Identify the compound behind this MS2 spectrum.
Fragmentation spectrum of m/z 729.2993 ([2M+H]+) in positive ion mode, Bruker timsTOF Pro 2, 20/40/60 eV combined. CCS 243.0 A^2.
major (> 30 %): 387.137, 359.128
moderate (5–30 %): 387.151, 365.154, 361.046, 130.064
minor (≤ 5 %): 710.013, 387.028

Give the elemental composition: C19H17FN6O. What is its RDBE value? 14. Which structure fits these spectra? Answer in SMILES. Cc1ccc(Cc2nnn(Cc3nc(Cc4cccc(F)c4)no3)n2)cc1.
